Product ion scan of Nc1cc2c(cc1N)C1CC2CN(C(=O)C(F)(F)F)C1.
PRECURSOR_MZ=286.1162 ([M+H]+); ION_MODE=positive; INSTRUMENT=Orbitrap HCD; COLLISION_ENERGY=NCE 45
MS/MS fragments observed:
major, > 30 %: 173.1074 156.0806
moderate, 5–30 %: 286.1180 269.0902 158.0836 144.0806 142.0650 129.0696
